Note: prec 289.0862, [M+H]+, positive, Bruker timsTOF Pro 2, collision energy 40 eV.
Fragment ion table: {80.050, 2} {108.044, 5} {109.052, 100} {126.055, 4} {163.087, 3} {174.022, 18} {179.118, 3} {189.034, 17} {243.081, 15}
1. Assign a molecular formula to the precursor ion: C11H17N2O5S+
2. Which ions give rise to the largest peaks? 243.081 C10H15N2O3S+; 189.034 C6H9N2O3S+; 174.022 C6H8NO3S+; 109.052 C6H7NO+; 108.044 C6H6NO+
3. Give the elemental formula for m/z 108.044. C6H6NO+
4. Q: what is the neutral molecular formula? C11H16N2O5S
5. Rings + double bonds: 5
6. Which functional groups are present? carboxylic acid, methoxy, sulfonamide, pyridine
7. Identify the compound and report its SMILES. COc1cncc(S(=O)(=O)NC(C(=O)O)C(C)C)c1
8. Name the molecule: (2S)-2-(5-methoxypyridine-3-sulfonamido)-3-methylbutanoic acid
